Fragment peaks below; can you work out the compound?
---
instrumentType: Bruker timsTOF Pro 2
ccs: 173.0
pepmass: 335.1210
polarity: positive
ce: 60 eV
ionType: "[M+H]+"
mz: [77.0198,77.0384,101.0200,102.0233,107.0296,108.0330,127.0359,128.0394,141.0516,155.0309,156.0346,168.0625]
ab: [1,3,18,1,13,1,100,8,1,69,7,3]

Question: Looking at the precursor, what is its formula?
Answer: C17H17F2N2O3+
Question: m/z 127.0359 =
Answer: C7H5F2+
Question: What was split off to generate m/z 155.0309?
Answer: C9H12N2O2
Question: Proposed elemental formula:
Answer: C17H16F2N2O3
Question: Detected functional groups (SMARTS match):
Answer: ester; amide; methoxy; benzene ring; pyridine; aryl fluoride
Question: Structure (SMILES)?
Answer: COC(=O)CN(C(=O)c1cc(C)c(F)cc1F)c1cccc(C)n1
